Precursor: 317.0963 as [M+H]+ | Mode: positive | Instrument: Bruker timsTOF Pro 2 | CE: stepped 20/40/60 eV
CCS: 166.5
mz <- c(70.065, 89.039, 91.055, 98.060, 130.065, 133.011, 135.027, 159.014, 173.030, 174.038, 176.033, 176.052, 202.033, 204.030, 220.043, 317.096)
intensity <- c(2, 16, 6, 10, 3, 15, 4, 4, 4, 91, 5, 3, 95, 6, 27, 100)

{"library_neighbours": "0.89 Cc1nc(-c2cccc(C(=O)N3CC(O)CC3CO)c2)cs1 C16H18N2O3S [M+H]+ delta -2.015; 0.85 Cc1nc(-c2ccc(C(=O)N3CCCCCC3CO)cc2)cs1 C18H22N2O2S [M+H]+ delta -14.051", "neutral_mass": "316.0882", "candidate_formulas": "C16H16N2O3S (+2.7 ppm), C11H14F2N6OS (-8.7 ppm), C13H17F5OS (-9.5 ppm); 64 CHNOPSFCl formulas within 10 ppm", "formula": "C16H16N2O3S", "fragments": "220.043 C11H10NO2S+, 202.033 C11H8NOS+, 174.038 C10H8NS+, 173.030 C10H7NS+, 159.014 C9H5NS+, 98.060 C5H8NO+, 91.055 C7H7+, 89.039 C7H5+", "smiles": "C(OC(=O)c1cccc(-c2csc(C)n2)c1)C1CCC(=O)N1"}
